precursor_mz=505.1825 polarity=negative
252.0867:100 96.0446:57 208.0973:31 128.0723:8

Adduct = [2M-H]-
Neutral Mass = 253.0950
Formula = C12H15NO5
Smiles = N(Cc1ccc(C(=O)O)o1)C(=O)C1CCCOC1
Instrument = Bruker timsTOF Pro 2
Collision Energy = stepped 20/40/60 eV
Ccs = 220.3
